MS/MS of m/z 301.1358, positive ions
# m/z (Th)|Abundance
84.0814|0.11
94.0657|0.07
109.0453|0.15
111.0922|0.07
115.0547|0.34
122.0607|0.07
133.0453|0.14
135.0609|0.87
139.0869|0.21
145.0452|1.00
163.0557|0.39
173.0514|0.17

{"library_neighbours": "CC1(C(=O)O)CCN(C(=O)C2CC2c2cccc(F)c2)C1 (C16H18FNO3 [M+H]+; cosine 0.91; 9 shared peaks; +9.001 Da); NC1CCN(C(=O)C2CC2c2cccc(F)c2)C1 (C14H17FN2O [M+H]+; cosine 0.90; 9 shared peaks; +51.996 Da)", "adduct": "[M+H]+", "neutral_mass": "300.1274", "formula": "C17H17FN2O2", "fragments": "163.0557 C10H8FO+; 145.0452 C10H6F+; 139.0869 C7H11N2O+; 135.0609 C9H8F+; 115.0547 C9H7+", "smiles": "O=C(Nc1noc2c1CCCC2)C1CC1c1ccc(F)cc1", "instrument": "Bruker timsTOF Pro 2", "collision_energy": "40 eV", "ccs": "177.2"}
